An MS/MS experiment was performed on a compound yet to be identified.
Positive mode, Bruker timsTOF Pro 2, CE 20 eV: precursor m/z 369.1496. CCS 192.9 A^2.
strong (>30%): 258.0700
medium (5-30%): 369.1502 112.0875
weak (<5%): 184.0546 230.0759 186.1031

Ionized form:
[M+H]+
Elemental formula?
C18H20N6OS
Identity:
2-[(5-cyclopropyl-1-phenyl-1H-1,2,4-triazol-3-yl)sulfanyl]-N-(1,3-dimethyl-1H-pyrazol-5-yl)acetamide
Predicted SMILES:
Cn1nc(C)cc1NC(=O)CSc1nc(C2CC2)n(-c2ccccc2)n1
